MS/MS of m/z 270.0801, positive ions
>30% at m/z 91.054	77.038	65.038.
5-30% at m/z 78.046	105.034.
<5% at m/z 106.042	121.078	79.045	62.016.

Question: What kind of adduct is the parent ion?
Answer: [M+H-H2O]+
Question: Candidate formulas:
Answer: C12H17NO5S (+2.2 ppm), C10H20ClFNO3P (-6.8 ppm), C18H10FN3 (-8.7 ppm); 34 CHNOPSFCl formulas within 10 ppm
Question: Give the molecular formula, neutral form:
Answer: C12H17NO5S
Question: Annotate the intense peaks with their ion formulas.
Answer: 106.042 C7H6O+, 105.034 C7H5O+, 91.054 C7H7+, 78.046 C6H6+, 77.038 C6H5+
Question: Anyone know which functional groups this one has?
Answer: carboxylic acid, methoxy, sulfonamide, benzene ring
Question: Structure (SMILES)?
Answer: COc1ccc(C)cc1S(=O)(=O)NCCCC(=O)O
Question: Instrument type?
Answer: Bruker timsTOF Pro 2
Question: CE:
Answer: 60 eV
Question: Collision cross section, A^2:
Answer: 154.7
